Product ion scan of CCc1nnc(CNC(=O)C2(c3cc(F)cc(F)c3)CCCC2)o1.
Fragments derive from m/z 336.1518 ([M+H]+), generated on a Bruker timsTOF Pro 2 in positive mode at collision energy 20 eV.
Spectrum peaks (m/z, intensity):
99.0556 0.05 = C4H7N2O+
127.0360 0.05 = C7H5F2+
128.0823 0.21 = C5H10N3O+
181.0832 1.00 = C11H11F2+
336.1530 0.15 = C17H20F2N3O2+
CCS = 179.9
